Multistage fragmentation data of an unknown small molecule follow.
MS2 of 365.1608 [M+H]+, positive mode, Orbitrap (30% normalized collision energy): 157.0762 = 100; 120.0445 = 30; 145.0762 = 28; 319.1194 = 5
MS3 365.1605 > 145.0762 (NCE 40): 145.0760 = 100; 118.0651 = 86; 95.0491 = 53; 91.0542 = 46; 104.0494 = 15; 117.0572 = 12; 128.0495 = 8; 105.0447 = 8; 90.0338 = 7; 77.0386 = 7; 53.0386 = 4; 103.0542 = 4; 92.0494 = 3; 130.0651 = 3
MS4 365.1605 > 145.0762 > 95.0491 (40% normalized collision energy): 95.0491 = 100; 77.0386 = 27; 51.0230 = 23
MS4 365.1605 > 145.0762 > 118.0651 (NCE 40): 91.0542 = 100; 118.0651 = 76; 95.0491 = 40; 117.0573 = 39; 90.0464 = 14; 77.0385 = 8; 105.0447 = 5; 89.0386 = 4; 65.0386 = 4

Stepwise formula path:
C20H21N4O3+ -(C11H12N2O3)-> C9H9N2+ -(CHN)-> C8H8N+
- Formula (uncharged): C20H20N4O3
- Tentative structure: CCOC(=O)c1ccc(NC(=O)NCc2ccc(-n3cccn3)cc2)cc1
